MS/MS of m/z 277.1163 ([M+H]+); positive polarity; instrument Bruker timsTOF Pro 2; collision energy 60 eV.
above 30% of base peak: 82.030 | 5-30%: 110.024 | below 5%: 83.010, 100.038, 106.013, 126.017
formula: C12H15F3N2O2
fragments: 126.017 C3H3F3NO+; 110.024 C5H4NO2+; 83.010 C2H2F3+
groups: amide; trifluoromethyl
smiles: CC(C1CC1)N(CC(F)(F)F)C(=O)Cc1ccon1
